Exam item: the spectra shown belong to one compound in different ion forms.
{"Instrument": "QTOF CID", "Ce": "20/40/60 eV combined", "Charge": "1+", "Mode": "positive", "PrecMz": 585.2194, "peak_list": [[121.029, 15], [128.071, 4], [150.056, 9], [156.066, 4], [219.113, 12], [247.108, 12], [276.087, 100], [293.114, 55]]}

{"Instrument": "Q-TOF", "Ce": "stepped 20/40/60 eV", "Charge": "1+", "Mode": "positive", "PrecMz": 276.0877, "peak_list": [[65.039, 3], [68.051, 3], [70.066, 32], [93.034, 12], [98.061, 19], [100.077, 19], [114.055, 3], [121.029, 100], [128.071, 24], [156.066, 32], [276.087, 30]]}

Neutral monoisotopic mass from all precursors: 292.1061 from 585.2194 as [2M+H]+, 292.1070 from 276.0877 as [M+H-NH3]+.
Question: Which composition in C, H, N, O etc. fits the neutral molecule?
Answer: C14H16N2O5
Question: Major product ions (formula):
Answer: from the [2M+H]+ precursor, 293.114 C14H17N2O5+, 276.087 C14H14NO5+, 247.108 C13H15N2O3+, 219.113 C12H15N2O2+, 121.029 C7H5O2+
Question: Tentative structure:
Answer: NC(=O)c1ccc(OCC(=O)N2CCCC2C(=O)O)cc1
Question: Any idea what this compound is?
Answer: 1-[2-(4-carbamoylphenoxy)acetyl]pyrrolidine-2-carboxylic acid
